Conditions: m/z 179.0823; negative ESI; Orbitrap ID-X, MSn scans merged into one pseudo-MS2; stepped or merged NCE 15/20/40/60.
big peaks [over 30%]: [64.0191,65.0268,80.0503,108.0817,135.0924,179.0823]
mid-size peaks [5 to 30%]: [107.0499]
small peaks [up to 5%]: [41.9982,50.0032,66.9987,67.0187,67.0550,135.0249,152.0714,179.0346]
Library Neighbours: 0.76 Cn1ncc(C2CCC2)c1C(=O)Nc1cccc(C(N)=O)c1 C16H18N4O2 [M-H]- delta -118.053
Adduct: [M-H]-
Formula: C9H12N2O2
Smiles: n1cc(C2CCC2)c(C(=O)O)n1C
Name: 4-cyclobutyl-1-methyl-1H-pyrazole-5-carboxylic acid
